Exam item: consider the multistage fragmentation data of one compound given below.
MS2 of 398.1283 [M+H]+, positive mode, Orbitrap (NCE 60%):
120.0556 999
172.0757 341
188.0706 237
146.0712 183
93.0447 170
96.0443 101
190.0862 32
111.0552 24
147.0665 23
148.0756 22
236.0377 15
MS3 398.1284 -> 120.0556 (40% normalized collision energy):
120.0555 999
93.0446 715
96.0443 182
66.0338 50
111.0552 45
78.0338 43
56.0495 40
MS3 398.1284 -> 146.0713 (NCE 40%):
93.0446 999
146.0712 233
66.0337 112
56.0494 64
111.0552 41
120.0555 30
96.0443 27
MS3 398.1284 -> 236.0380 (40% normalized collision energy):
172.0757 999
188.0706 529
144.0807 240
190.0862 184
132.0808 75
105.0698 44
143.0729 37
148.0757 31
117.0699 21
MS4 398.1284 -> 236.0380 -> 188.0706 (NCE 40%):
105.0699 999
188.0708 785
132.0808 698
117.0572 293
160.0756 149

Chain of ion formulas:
C19H20N5O3S+ -(C13H14N2O3S)-> C6H6N3+
C19H20N5O3S+ -(C11H12N2O3S)-> C8H8N3+
C19H20N5O3S+ -(C8H10N4)-> C11H10NO3S+ -(OS)-> C11H10NO2+
Formula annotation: C19H19N5O3S
Molecular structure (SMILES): CC(NS(=O)(=O)c1cc2c3c(c1)CC(=O)N3CCC2)c1nnc2ccccn12
